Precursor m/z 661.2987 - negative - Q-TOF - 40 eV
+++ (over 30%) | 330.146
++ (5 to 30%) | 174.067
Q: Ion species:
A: [2M-H]-
Q: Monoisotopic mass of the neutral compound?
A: 331.1532
Q: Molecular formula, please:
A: C17H21N3O4
Q: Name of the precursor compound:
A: 3-({7-methylimidazo[1,2-a]pyridin-2-yl}formamido)-2-(oxan-4-yl)propanoic acid
Q: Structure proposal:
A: Cc1ccn2cc(C(=O)NCC(C(=O)O)C3CCOCC3)nc2c1
